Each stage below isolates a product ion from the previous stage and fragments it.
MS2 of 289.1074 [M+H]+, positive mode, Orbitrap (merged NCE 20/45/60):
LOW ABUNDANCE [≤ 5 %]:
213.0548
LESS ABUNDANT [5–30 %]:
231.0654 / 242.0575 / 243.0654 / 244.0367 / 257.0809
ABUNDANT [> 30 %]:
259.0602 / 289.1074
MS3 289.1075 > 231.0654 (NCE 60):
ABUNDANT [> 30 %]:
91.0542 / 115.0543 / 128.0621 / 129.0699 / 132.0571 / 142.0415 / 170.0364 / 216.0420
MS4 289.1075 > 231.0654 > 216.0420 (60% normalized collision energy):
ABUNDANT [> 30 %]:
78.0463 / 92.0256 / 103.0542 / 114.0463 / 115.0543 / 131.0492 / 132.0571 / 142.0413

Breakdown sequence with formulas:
C16H17O5+ -(C3H6O)-> C13H11O4+ -(CH3)-> C12H8O4+
FORMULA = C16H16O5
NP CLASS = Shikimates and Phenylpropanoids; Coumarins; Pyranocoumarins
SMILES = COc1c2c(c(OC)c3oc(=O)ccc13)OC(C)(C)C=C2
NAME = Racemosin
MAIN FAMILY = Rutaceae
